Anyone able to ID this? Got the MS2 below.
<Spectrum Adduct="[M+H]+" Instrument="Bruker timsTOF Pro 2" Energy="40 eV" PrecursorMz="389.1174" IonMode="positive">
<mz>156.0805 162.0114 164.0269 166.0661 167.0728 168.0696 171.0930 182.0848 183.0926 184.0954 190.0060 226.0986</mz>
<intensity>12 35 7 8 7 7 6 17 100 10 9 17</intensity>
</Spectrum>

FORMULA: C22H17ClN4O
GROUPS: amide; benzene ring; pyridine; pyrazole; aryl chloride
SMILES: O=C(c1nc2ccccc2cc1Cl)N1CCc2c(cnn2-c2ccccc2)C1
NAME: 3-chloro-2-{1-phenyl-1H,4H,5H,6H,7H-pyrazolo[4,3-c]pyridine-5-carbonyl}quinoline
